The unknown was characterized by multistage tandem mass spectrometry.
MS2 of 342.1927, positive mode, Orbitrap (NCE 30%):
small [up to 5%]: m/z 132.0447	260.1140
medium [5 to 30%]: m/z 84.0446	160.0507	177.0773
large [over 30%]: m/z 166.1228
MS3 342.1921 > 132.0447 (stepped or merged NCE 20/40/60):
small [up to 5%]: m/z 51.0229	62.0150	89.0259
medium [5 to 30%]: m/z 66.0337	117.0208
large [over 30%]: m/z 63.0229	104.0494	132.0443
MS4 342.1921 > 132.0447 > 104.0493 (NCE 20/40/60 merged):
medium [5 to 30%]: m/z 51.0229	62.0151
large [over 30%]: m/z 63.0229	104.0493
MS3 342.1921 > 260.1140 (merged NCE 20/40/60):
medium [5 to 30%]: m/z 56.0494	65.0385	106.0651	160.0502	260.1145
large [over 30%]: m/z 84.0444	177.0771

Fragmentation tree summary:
C18H24N5O2+ -(C6H10)-> C12H14N5O2+
1. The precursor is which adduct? [M+H]+
2. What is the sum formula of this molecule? C18H23N5O2
3. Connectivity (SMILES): Cn1nnc2cc(C(=O)NC3CC(=O)N(C4CCCCC4)C3)ccc21
